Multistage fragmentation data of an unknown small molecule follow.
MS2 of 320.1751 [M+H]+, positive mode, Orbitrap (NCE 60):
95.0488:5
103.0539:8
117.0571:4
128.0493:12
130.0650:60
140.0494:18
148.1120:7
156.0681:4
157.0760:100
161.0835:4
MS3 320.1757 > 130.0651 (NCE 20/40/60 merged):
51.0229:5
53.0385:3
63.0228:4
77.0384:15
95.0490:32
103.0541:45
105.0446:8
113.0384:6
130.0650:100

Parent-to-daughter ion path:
C20H22N3O+ -(C11H14N2O)-> C9H8N+
1. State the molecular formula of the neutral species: C20H21N3O
2. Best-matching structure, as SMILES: Cc1cc(C)c(NC(=O)Cn2ccc(-c3ccccc3)n2)c(C)c1
3. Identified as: N-mesityl-2-(3-phenyl-1H-pyrazol-1-yl)acetamide
